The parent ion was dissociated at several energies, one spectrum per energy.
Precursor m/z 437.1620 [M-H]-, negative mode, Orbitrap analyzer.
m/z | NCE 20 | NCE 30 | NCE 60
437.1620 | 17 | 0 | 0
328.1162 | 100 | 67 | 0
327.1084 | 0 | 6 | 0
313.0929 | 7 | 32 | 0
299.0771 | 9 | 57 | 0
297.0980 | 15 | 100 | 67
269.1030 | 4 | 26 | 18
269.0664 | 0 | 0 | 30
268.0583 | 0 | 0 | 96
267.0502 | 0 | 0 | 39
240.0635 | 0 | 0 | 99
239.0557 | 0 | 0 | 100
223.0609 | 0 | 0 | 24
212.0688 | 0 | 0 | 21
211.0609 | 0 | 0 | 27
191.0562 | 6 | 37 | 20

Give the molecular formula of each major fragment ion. 313.0929 C15H13N4O4-, 299.0771 C14H11N4O4-, 297.0980 C15H13N4O3-, 269.0664 C13H9N4O3-, 211.0609 C11H7N4O-. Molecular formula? C23H23FN4O4. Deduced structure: CCOc1cc(C2C(C(=O)OC)=C(C)Nc3ncnn32)ccc1OCc1ccccc1F.
